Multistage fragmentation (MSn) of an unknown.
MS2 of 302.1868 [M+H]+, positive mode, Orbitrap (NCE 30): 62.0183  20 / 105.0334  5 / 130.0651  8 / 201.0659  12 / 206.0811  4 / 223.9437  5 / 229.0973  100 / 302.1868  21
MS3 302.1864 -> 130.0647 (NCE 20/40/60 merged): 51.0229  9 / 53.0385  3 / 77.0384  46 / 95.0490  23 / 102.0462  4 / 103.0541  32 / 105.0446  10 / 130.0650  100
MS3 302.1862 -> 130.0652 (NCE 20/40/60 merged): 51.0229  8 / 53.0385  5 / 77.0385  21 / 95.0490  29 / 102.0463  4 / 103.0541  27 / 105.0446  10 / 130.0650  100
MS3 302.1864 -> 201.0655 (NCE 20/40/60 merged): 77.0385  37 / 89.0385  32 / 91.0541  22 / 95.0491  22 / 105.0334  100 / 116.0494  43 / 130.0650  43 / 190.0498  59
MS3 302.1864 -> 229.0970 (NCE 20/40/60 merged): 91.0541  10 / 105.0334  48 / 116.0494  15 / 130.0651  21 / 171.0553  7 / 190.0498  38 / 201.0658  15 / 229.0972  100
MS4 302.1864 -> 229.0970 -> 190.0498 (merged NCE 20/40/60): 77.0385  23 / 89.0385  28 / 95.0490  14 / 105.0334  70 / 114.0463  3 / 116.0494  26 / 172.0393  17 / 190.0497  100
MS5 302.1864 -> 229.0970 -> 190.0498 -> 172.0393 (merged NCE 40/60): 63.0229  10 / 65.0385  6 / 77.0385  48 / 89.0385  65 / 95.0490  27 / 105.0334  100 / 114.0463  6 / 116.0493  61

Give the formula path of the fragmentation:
C17H24N3O2+ -(C8H16N2O2)-> C9H8N+
C17H24N3O2+ -(C8H16N2O2)-> C9H8N+
C17H24N3O2+ -(C6H15N)-> C11H9N2O2+
C17H24N3O2+ -(C4H11N)-> C13H13N2O2+
Q: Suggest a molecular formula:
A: C17H23N3O2
Q: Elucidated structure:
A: CCN(CC)CCCNC(=O)c1cc(-c2ccccc2)on1
